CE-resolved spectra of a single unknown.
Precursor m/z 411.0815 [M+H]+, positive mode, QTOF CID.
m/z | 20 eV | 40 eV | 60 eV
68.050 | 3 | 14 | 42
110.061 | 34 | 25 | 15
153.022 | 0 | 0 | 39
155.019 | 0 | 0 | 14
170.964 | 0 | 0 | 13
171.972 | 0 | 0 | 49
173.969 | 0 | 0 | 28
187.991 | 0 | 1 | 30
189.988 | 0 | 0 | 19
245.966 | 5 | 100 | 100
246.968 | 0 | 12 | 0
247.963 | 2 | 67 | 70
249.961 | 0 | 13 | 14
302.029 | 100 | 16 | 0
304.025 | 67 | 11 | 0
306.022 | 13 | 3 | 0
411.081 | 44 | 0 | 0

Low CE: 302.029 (C12H14Cl2N3S+) most intense. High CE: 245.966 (C8H6Cl2N3S+) most intense.
FRAGMENTS: 302.029 C12H14Cl2N3S+, 245.966 C8H6Cl2N3S+, 187.991 C8H2N3OS+, 110.061 C6H8NO+, 68.050 C4H6N+
FORMULA: C18H20Cl2N4OS
NAME: 3-(2,4-dichlorophenyl)-5-{[(3,5-dimethyl-1,2-oxazol-4-yl)methyl]sulfanyl}-4-(2-methylpropyl)-4H-1,2,4-triazole
SMILES: c1(CSc2nnc(-c3ccc(Cl)cc3Cl)n2CC(C)C)c(C)noc1C
